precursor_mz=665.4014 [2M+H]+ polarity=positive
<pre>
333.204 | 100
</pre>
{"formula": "C16H24N6O2", "precursor_ion": "C32H49N12O4+", "instrument": "Bruker timsTOF Pro 2", "collision_energy": "20 eV", "ccs": "257.9"}
